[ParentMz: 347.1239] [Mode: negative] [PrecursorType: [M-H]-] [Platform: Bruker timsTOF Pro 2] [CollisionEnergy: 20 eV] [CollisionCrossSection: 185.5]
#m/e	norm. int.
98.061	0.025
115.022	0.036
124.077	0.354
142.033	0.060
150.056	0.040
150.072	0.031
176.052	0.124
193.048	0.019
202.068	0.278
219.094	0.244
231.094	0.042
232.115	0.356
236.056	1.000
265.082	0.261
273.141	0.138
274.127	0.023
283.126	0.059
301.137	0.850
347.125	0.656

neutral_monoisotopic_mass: 348.1308. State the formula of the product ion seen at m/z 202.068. C12H9FNO-. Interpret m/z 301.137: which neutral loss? CH2S. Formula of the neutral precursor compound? C18H21FN2O2S. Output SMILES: O=C(NC1CC1c1ccc(F)cc1)C1CSCN1C(=O)C1CCC1.
